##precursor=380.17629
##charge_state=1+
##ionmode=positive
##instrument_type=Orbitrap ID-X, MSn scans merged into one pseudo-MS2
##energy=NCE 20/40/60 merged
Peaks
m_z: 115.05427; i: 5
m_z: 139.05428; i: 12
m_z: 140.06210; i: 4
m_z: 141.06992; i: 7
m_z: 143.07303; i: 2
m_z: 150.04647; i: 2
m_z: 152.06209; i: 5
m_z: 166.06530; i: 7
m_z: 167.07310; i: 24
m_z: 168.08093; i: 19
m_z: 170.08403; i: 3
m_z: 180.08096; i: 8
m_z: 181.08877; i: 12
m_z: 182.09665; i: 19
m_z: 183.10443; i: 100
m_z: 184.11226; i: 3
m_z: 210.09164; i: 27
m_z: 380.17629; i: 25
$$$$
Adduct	[M+H]+
Formula	C25H21N3O
Class	Pyridines and derivatives / Phenylpyridines
Name	Wnt-C59
Smiles	Cc1cc(-c2ccc(CC(=O)Nc3ccc(-c4cccnc4)cc3)cc2)ccn1
